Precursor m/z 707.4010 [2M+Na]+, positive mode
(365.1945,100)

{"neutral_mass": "342.2056", "formula": "C19H26N4O2", "fragments": "365.1945 C19H26N4NaO2+", "instrument": "Bruker timsTOF Pro 2", "collision_energy": "stepped 20/40/60 eV"}
